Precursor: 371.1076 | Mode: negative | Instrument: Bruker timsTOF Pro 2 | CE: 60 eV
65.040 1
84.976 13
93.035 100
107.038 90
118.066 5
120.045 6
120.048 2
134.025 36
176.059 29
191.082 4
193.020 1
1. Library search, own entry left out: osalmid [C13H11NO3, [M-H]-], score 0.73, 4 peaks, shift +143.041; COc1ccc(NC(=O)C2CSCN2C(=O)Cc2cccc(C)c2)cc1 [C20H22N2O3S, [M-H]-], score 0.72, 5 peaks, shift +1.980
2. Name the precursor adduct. [M-H]-
3. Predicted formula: C19H20N2O4S
4. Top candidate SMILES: N(C(=O)C1CSCN1C(=O)COc1ccccc1)c1ccc(OC)cc1
